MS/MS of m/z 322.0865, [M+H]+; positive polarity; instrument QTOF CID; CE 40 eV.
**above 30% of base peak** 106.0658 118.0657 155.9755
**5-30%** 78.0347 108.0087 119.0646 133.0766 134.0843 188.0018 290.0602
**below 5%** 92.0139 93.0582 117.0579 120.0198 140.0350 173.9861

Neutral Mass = 321.0783
Precursor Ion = C14H16N3O4S+
Fragments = 188.0018 C6H6NO4S+, 155.9755 C5H2NO3S+, 134.0843 C8H10N2+, 118.0657 C8H8N+, 106.0658 C7H8N+
Formula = C14H15N3O4S
Rdbe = 9
Groups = ester; methoxy; sulfonamide; pyridine
Smiles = COC(=O)c1cc(S(=O)(=O)N2CC(c3ccccn3)C2)c[nH]1
